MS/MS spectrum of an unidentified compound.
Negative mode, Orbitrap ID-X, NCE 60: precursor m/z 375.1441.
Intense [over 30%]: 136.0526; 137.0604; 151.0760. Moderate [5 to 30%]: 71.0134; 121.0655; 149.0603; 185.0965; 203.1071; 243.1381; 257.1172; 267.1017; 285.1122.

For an [M-H]- ion, the uncharged species has mass 375.1441 + 1.0073 = 376.1514 Da.
Formula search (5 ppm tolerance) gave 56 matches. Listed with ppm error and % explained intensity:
C14H25N4O6P +0.5 ppm, 100%
C21H25FO3S +1.4 ppm, 100%
C20H24O7 -2.2 ppm, 100%
Result: C20H24O7 (-2.2 ppm, RDBE 9). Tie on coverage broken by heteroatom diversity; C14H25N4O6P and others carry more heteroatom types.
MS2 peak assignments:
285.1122 C17H17O4-, loss of C3H6O3
203.1071 C13H15O2-, loss of C7H8O5
151.0760 C9H11O2-, loss of C11H12O5
137.0604 C8H9O2-, loss of C12H14O5
136.0526 C8H8O2-, loss of C12H15O5
Rough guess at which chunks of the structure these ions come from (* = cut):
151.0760 *CC1C(C)=CC(=O)C(O)C1(*)C
137.0604 *C1C(C)=CC(=O)C(O)C1(*)C
136.0526 *C1C(C)=CC(=O)C(O)C1(*)C
This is Ailanthone (C20H24O7): C=C1C(O)C2(O)OCC34C(CC5C(C)=CC(=O)C(O)C5(C)C23)OC(=O)CC14
Ontology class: Lipids and lipid-like molecules > Prenol lipids > Terpene lactones
